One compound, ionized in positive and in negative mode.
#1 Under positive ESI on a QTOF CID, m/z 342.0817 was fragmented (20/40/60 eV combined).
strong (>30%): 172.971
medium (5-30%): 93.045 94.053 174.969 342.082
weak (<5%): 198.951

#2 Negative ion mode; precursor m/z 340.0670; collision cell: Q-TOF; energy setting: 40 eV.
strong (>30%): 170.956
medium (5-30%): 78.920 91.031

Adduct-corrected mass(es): 341.0744 from 342.0817 as [M+H]+, 341.0743 from 340.0670 as [M-H]-.
{"formula": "C14H20BrN3O2", "fragments": "from the [M+H]+ precursor, 172.971 C5H6BrN2+; 94.053 C5H6N2+; 93.045 C5H5N2+", "smiles": "CC1(C)CC(NC(=O)Nc2ccncc2Br)C(C)(C)O1"}
